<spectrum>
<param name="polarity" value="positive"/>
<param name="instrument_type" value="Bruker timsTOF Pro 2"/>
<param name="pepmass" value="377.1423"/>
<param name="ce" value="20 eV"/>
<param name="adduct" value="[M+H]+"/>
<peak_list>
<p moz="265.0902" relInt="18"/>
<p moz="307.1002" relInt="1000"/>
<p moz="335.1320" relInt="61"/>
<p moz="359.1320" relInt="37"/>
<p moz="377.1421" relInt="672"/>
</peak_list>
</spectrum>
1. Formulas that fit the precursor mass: C18H18F2N4O3 (+0.9 ppm), C14H24ClF3N2O4 (-7.0 ppm), C24H24S2 (+8.2 ppm), C17H20N4O6 (-8.7 ppm); 114 CHNOPSFCl formulas within 10 ppm
2. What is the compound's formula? C18H18F2N4O3
3. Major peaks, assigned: 359.1320 C18H17F2N4O2+; 335.1320 C16H17F2N4O2+; 307.1002 C14H13F2N4O2+
4. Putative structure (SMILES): CC(=O)Nc1cc(NC(=O)c2ccnc(NC(=O)C(C)C)c2)c(F)cc1F
